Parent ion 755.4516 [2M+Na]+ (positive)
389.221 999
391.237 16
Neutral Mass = 366.2307
Formula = C23H30N2O2
Fragments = 389.221 C23H30N2NaO2+
Rdbe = 10
Instrument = Bruker timsTOF Pro 2
Collision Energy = 40 eV
Ccs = 283.0
